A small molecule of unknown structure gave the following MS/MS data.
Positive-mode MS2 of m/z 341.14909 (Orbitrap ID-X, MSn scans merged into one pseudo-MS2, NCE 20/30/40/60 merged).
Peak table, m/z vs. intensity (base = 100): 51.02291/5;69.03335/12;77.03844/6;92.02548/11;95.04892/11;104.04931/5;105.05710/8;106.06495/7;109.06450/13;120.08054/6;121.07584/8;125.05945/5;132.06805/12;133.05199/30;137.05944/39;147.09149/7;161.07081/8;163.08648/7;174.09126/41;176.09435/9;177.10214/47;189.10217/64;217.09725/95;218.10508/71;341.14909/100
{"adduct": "[M+H]+", "neutral_mass": "340.1423", "fragments": "218.10508 C12H14N2O2+; 217.09725 C12H13N2O2+; 189.10217 C11H13N2O+; 177.10214 C10H13N2O+; 174.09126 C11H12NO+", "formula": "C19H20N2O4", "rdbe": "11", "groups": "amide, lactam, methoxy, benzene ring", "smiles": "COc1ccc(OCC(=O)Nc2ccc(N3CCCC3=O)cc2)cc1"}
